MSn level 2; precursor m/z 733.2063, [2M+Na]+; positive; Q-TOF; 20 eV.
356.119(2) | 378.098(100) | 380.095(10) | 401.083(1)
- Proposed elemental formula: C16H21NO6S
